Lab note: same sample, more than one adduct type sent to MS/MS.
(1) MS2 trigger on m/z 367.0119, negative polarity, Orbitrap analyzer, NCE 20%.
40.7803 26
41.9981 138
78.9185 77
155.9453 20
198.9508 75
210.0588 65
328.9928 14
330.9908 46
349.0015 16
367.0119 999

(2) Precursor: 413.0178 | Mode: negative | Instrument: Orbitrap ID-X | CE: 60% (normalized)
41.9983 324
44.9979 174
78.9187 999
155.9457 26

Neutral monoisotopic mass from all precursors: 368.0192 from 367.0119 as [M-H]-, 368.0196 from 413.0178 as [M+HCOO]-.
{"formula": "C15H17BrN2O2S", "fragments": "from the [M+HCOO]- precursor, 78.9187 Br-; 41.9983 CNO-", "smiles": "O=C(NCCC(CCO)c1cccs1)c1cncc(Br)c1"}
